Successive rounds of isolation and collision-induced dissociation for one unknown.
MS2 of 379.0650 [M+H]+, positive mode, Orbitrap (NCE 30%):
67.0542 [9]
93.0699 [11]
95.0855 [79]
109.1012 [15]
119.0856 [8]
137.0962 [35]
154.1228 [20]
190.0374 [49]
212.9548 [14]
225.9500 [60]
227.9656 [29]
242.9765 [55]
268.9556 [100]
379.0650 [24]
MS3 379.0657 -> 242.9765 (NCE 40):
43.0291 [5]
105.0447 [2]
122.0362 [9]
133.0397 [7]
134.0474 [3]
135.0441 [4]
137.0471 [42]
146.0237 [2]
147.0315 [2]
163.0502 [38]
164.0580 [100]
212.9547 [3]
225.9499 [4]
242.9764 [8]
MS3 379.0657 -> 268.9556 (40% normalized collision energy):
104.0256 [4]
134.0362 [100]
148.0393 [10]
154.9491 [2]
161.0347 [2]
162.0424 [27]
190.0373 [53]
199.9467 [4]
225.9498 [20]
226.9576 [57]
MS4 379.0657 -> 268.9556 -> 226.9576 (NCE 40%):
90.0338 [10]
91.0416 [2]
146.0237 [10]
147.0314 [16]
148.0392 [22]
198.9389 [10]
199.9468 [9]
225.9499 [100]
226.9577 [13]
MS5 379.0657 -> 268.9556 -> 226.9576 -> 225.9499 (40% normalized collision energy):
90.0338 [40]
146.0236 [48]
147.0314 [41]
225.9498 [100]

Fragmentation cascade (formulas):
C17H20BrN2O3+ -(C9H12O)-> C8H8BrN2O2+
C17H20BrN2O3+ -(C8H14)-> C9H6BrN2O3+ -(CNO)-> C8H6BrNO2+ -(H)-> C8H5BrNO2+
Question: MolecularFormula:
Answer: C17H19BrN2O3
Question: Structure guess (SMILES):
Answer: C(=NNC(=O)C1C2CCCCC21C)c1cc2c(cc1Br)OCO2
